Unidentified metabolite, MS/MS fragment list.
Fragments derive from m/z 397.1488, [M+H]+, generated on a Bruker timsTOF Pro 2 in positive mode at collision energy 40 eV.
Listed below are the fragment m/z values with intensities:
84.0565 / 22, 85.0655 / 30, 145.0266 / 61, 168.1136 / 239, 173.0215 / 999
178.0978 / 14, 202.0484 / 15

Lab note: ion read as [M+H]+, so M = 397.1488 - 1.0073 = 396.1415 Da.
Accurate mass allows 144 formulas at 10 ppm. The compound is C18H19F3N4O3 (+1.5 ppm, 10 rings plus double bonds).
Which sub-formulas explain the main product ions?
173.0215 C8H4F3O+, loss of C10H16N4O2
168.1136 C8H14N3O+, loss of C10H6F3NO2
145.0266 C7H4F3+, loss of C11H16N4O3
85.0655 C5H9O+, loss of C13H11F3N4O2
Bond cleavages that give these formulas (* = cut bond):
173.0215 *C(=O)c1ccccc1C(F)(F)F
168.1136 *Nc1cnn(CC2CCCO2)c1
145.0266 *c1ccccc1C(F)(F)F
85.0655 *CC1CCCO1
Match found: C18H19F3N4O3 / C(=O)(NCC(=O)Nc1cnn(CC2CCCO2)c1)c1ccccc1C(F)(F)F
